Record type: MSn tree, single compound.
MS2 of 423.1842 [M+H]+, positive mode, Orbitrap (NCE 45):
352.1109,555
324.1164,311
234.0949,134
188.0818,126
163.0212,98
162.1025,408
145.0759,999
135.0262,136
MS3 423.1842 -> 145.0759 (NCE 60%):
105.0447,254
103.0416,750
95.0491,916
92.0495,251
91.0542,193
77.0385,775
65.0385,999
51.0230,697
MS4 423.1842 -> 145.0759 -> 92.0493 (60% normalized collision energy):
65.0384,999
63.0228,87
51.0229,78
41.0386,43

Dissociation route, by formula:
C23H27N4O2S+ -(C14H18N2O2S)-> C9H9N2+ -(C3H3N)-> C6H6N+
formula	C23H26N4O2S
smiles	Cn1c(CNC(=O)C2CCc3sc(C(=O)N4CCCC4)cc3C2)nc2ccccc21
